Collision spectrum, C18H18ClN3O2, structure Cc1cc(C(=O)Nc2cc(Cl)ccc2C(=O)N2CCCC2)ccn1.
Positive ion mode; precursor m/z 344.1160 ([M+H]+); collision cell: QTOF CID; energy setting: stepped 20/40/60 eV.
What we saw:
m/z = 344.117 | ab = 3
m/z = 273.044 | ab = 100
m/z = 245.048 | ab = 7
m/z = 179.985 | ab = 4
m/z = 93.058 | ab = 5
m/z = 92.050 | ab = 2
Collision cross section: 189.1
